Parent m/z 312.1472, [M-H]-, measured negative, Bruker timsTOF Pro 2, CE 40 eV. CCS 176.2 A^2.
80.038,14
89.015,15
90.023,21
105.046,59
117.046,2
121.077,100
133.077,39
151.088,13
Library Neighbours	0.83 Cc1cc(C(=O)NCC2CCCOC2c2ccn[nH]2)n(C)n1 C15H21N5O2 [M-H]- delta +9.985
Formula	C16H19N5O2
Fragments	151.088 C8H11N2O-, 133.077 C8H9N2-, 121.077 C7H9N2-, 105.046 C6H5N2-, 90.023 C5H2N2-, 89.015 C5HN2-, 80.038 C4H4N2-
Smiles	Cn1c(C#N)ccc1C(=O)NCC1CCCOC1c1ccn[nH]1
